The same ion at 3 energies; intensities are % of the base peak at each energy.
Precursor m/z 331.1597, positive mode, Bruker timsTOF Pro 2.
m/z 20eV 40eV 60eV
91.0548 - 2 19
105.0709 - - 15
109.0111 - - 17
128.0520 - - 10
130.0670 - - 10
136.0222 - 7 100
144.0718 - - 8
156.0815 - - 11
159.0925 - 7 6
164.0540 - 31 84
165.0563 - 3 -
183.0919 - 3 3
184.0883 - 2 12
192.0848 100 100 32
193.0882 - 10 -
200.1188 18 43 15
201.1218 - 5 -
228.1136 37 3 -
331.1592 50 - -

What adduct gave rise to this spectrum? [M+H]+
Identify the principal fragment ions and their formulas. 228.1136 C13H14N3O+; 200.1188 C12H14N3+; 192.0848 C11H14NS+; 184.0883 C11H10N3+; 164.0540 C9H10NS+; 156.0815 C11H10N+; 128.0520 C6H10NS+; 91.0548 C7H7+
Give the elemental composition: C17H22N4OS
Structure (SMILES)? Cc1cc(NC(=O)C(c2ccccc2)N2CCSCC2)n(C)n1
Exam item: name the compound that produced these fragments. N-(1,3-dimethyl-1H-pyrazol-5-yl)-2-phenyl-2-(thiomorpholin-4-yl)acetamide
